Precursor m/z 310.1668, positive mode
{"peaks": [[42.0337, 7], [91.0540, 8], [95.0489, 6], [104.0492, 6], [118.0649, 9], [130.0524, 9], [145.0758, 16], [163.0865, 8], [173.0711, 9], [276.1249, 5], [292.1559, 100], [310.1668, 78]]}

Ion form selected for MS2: [M+H]+. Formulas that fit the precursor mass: C9H21ClFN9 (+0.9 ppm), C17H19N5O (+1.8 ppm), C9H20F5N5O (+2.3 ppm), C13H24FNO6 (+2.5 ppm), C9H23N7O3S (+3.9 ppm); 11 CHNOPSFCl formulas within 5 ppm. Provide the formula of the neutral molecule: C17H19N5O. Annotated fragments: 292.1559 C17H18N5+; 173.0711 C10H9N2O+; 145.0758 C9H9N2+; 130.0524 C8H6N2+; 118.0649 C8H8N+. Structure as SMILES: Cc1c(NC(=O)c2cc(C#N)cc(N(C)C)c2)n[nH]c1C1CC1. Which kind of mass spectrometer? Orbitrap ID-X. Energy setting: NCE 20/30/60 merged.
